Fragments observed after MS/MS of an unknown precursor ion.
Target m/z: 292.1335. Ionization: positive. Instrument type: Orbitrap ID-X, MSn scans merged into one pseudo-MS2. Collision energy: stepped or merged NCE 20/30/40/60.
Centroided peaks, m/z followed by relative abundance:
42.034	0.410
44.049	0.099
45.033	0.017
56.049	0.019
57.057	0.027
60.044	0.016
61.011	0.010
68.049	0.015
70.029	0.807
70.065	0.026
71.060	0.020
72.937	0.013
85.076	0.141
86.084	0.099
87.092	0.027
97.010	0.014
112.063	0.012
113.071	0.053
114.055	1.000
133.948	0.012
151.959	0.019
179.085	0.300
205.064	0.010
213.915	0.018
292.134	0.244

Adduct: [M+H]+
Formula: C11H21N3O4S
Name: 4-[4-(ethanesulfonyl)piperazine-1-carbonyl]morpholine
Smiles: CCS(=O)(=O)N1CCN(C(=O)N2CCOCC2)CC1
